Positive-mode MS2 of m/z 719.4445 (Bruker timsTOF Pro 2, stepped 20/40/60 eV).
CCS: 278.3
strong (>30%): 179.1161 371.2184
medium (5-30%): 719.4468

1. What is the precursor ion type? [2M+Na]+
2. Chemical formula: C17H28N6O2
3. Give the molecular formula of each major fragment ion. 179.1161 C8H16N2NaO+
4. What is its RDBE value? 7
5. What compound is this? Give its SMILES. CCCN1CCCN(C(=O)Nc2ncn(C3CCCCC3)n2)CC1=O
